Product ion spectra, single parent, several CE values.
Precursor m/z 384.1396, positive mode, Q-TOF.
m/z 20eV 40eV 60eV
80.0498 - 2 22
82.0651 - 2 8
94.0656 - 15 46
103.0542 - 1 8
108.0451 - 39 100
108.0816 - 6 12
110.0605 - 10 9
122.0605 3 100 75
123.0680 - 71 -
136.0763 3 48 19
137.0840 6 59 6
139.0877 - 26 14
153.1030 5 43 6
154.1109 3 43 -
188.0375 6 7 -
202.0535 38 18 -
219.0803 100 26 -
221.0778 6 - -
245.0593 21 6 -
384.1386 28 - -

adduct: [M+H]+
fragments: 245.0593 C9H13N2O4S+, 202.0535 C8H12NO3S+, 154.1109 C8H14N2O+, 137.0840 C8H11NO+, 136.0763 C8H10NO+, 123.0680 C7H9NO+, 122.0605 C7H8NO+, 110.0605 C6H8NO+
formula: C17H22FN3O4S
smiles: CNC(=O)C1CCS(=O)(=O)C12CN(C(=O)NCCc1cccc(F)c1)C2
